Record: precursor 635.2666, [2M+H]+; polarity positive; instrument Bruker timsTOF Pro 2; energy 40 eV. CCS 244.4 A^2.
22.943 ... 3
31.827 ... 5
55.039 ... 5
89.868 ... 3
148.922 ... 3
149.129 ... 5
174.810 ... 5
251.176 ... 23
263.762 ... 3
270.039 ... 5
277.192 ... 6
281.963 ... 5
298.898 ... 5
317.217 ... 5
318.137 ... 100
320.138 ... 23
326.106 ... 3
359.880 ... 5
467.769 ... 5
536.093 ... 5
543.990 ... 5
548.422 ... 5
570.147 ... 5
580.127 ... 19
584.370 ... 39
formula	C17H20ClN3O
smiles	c1ccc(Cl)c(CC2CN(C(=O)c3c(C)nn(C)c3C)C2)c1
